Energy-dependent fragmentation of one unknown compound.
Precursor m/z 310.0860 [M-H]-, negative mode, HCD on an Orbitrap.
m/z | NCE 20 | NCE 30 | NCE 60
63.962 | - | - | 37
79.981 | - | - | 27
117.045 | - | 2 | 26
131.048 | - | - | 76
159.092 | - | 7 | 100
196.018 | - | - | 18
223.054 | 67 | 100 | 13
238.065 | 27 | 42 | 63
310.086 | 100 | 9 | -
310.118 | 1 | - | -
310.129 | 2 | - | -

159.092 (C10H11N2-) becomes the base peak at high energy, while 310.086 (C13H16N3O4S-) holds that role at low energy.
FRAGMENTS: 238.065 C10H12N3O2S-, 223.054 C10H11N2O2S-, 196.018 C7H6N3O2S-, 159.092 C10H11N2-, 117.045 C7H5N2-, 79.981 H2NO2S-, 63.962 O2S-
FORMULA: C13H17N3O4S
SMILES: CC(NS(=O)(=O)c1ccc2c(cnn2C(C)C)c1)C(=O)O
